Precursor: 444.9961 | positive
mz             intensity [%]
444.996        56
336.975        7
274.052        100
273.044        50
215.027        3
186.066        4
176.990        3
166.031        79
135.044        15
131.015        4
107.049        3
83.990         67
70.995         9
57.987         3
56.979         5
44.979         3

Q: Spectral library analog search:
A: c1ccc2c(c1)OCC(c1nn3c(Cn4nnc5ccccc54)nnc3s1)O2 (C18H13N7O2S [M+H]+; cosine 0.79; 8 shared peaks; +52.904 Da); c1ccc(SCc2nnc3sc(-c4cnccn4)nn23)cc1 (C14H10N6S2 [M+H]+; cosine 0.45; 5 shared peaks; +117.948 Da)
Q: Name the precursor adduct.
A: [M+H]+
Q: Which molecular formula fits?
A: C18H13BrN4O3S
Q: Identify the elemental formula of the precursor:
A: C18H14BrN4O3S+
Q: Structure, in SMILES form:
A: Brc1ccc(OCc2nnc3sc(C4COc5ccccc5O4)nn23)cc1
Q: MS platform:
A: Orbitrap ID-X
Q: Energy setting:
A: merged NCE 20/30/60
